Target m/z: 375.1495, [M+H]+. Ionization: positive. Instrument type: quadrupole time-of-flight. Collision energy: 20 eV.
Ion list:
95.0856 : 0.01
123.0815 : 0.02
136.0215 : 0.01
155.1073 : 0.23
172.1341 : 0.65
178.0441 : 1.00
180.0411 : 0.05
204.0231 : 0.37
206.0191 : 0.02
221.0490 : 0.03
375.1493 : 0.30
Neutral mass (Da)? 374.1413. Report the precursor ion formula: C18H23N4O3S+. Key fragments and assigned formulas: 221.0490 C9H9N4OS+; 204.0231 C9H6N3OS+; 178.0441 C8H8N3S+; 172.1341 C9H18NO2+; 155.1073 C9H15O2+. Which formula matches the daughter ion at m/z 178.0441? C8H8N3S+. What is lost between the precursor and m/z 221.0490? C9H14O2. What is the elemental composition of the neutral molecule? C18H22N4O3S. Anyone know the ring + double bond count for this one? 10. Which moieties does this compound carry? ester, methoxy, urea, benzene ring. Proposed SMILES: COC(=O)CC1(NC(=O)Nc2nc(-c3ccccc3)ns2)CCCCC1.
